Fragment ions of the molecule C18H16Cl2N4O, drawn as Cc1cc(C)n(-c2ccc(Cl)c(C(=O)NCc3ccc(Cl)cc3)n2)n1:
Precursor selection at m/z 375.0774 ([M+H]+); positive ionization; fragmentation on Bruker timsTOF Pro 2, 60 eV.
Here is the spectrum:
125.016; 1.00 "C7H6Cl+"
89.039; 0.19 "C7H5+"
171.079; 0.15
99.000; 0.08
170.071; 0.05 "C10H8N3+"
